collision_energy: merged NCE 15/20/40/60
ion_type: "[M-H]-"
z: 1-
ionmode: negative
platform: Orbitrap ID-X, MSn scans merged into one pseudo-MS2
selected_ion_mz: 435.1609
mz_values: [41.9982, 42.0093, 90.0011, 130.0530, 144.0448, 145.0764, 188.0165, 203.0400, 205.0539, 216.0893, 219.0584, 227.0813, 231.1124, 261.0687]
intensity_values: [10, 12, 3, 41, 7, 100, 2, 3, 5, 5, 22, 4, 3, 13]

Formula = C22H24N6O2S
Class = Tetrazoles
Smiles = CCc1ccccc1-n1nnnc1SCC(=O)NCCc1c[nH]c2cc(OC)ccc12
